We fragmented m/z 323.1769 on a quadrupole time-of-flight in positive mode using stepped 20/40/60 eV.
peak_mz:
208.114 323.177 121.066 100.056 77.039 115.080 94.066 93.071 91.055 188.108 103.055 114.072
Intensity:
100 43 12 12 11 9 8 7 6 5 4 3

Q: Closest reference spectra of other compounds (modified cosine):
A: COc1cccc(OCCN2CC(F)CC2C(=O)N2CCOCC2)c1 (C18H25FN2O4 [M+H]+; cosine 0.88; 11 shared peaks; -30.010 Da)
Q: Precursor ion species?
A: [M+H]+
Q: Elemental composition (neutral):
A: C17H23FN2O3
Q: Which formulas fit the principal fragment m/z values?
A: 208.114 C12H15FNO+; 188.108 C9H15FNO2+; 115.080 C6H10FN+; 100.056 C5H7FN+; 77.039 C6H5+
Q: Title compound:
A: 4-[(2S,4R)-4-fluoro-1-(2-phenoxyethyl)pyrrolidine-2-carbonyl]morpholine
Q: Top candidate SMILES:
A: O=C(C1CC(F)CN1CCOc1ccccc1)N1CCOCC1
